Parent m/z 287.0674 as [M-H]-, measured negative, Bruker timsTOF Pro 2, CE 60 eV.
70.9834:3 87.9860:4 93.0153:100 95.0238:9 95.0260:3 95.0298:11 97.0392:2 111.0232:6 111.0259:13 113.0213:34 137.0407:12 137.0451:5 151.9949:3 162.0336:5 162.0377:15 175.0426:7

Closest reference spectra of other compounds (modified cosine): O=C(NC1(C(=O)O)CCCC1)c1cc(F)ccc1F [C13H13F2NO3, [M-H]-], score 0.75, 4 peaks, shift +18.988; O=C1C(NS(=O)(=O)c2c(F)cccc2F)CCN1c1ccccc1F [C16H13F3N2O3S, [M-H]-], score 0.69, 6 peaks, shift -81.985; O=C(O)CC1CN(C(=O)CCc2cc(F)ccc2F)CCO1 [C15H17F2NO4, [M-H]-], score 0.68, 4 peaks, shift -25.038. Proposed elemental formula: C12H14F2N2O2S. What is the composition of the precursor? C12H13F2N2O2S-. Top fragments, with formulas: 113.0213 C6H3F2-, 95.0298 C6H4F-, 87.9860 C2H2NOS-. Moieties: amide; thioether; benzene ring; aryl fluoride. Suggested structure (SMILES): CC(NC(=O)CSCC(N)=O)c1ccc(F)cc1F. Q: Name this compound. 2-[(carbamoylmethyl)sulfanyl]-N-[1-(2,4-difluorophenyl)ethyl]acetamide.
